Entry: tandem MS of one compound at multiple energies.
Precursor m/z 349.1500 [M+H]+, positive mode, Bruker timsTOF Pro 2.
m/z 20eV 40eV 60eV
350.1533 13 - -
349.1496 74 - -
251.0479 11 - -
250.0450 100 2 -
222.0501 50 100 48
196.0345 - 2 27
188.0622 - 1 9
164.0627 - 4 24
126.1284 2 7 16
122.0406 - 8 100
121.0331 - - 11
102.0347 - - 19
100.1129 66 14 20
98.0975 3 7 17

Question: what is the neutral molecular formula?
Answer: C17H21FN4OS
Question: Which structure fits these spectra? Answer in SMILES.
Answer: CC1CCN(C(=O)C(C)Sc2nc(-c3ccccc3F)n[nH]2)CC1
